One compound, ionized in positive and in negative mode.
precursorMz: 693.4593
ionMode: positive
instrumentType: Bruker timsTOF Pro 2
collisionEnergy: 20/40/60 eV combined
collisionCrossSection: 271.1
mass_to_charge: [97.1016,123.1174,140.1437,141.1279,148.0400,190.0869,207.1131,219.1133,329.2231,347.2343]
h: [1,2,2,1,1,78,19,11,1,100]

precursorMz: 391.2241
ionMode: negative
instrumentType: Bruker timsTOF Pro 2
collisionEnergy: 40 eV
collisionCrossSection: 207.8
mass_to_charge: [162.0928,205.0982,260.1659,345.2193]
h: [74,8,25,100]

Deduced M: 346.2260 from 693.4593 as [2M+H]+, 346.2259 from 391.2241 as [M+HCOO]-.
Q: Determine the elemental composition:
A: C20H30N2O3
Q: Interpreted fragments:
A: from the [2M+H]+ precursor, 347.2343 C20H31N2O3+, 219.1133 C12H15N2O2+, 207.1131 C11H15N2O2+, 190.0869 C11H12NO2+
Q: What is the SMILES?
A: CC(C)NC(=O)c1ccc(C(=O)NCC2CCOC2C(C)(C)C)cc1
